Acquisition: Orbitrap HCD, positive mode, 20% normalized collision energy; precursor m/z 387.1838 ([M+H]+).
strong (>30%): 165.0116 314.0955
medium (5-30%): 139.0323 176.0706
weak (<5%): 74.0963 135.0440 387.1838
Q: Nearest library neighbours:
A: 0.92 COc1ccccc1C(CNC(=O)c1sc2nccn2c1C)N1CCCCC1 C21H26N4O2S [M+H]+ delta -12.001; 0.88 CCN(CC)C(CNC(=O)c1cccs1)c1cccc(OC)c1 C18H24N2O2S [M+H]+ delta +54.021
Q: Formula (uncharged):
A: C20H26N4O2S
Q: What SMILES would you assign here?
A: CCN(CC)C(CNC(=O)c1sc2nccn2c1C)c1cccc(OC)c1
